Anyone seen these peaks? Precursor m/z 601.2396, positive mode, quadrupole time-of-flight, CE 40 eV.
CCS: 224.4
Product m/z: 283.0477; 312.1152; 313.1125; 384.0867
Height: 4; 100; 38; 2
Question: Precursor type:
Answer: [2M+Na]+
Question: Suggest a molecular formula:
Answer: C15H19N3OS
